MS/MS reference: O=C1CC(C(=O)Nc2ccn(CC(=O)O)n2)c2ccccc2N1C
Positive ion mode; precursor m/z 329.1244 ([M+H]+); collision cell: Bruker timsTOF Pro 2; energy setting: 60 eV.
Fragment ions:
above 30% of base peak: 117.058 / 132.081 / 160.076. 5-30%: 91.055 / 96.056 / 115.055 / 128.050 / 130.066 / 131.073 / 142.065 / 145.053 / 223.098.
CCS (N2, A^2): 178.3
